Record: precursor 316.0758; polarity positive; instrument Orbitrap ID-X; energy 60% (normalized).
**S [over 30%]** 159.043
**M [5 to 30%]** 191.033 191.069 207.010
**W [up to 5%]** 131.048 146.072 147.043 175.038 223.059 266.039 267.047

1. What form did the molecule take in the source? [M+H]+
2. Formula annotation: C15H13N3O3S
3. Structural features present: methoxy, carbamate, benzene ring, imidazole
4. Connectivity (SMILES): COC(=O)Nc1nc2ccc([S+]([O-])c3ccccc3)cc2[nH]1
